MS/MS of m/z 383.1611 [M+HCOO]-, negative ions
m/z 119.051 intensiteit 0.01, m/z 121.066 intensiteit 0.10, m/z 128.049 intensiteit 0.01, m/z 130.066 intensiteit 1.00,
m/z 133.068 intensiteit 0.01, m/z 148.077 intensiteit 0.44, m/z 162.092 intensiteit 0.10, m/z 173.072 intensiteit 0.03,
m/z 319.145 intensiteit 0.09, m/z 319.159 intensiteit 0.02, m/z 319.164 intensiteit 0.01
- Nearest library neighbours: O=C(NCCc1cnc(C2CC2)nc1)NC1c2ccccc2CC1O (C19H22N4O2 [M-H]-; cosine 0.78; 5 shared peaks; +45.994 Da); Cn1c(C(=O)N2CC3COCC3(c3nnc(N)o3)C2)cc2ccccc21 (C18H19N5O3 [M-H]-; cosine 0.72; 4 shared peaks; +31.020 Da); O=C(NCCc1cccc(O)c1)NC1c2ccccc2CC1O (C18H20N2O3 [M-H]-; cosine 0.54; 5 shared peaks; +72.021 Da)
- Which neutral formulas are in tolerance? C20H22N2O3 (-0.4 ppm), C17H26ClF3O (+1.4 ppm), C20H25ClF2 (+4.8 ppm); 44 CHNOPSFCl formulas within 10 ppm
- What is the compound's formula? C20H22N2O3
- What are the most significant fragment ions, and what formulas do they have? 319.145 C20H19N2O2-, 162.092 C10H12NO-, 148.077 C9H10NO-, 130.066 C9H8N-, 121.066 C8H9O-
- How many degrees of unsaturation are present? 11
- Propose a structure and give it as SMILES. N(C(=O)NC(C)C1COc2ccccc21)C1c2ccccc2CC1O
- Instrument: Bruker timsTOF Pro 2
- Energy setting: 40 eV
- Collision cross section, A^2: 194.7
